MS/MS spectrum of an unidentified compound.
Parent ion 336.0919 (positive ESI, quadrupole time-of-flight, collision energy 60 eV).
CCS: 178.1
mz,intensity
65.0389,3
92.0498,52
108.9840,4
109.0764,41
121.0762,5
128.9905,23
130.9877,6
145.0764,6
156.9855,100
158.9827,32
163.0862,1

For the [M+H]+ case the neutral comes to 336.0919 - 1.0073 = 335.0846 Da.
formula_candidates=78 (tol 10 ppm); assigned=C16H15ClFN3O2; error=+2.8 ppm; rdbe=10
Annotated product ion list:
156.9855 C7H3ClFO+, loss of C9H13N3O
145.0764 C9H9N2+, loss of C7H7ClFNO2
128.9905 C6H3ClF+, loss of C10H13N3O2
121.0762 C7H9N2+, loss of C9H7ClFNO2
109.0764 C6H9N2+, loss of C10H7ClFNO2
108.9840 C6H2Cl+, loss of C10H14FN3O2
92.0498 C6H6N+, loss of C10H10ClFN2O2
Fragment-to-structure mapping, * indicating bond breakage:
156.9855 *C(=O)c1ccc(Cl)cc1F
128.9905 *c1ccc(Cl)cc1F
109.0764 *Nc1ccc(C)cn1
108.9840 *c1ccc(Cl)cc1*
Pretty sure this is Cc1ccc(NC(=O)CCNC(=O)c2ccc(Cl)cc2F)nc1 - formula checks out as C16H15ClFN3O2.
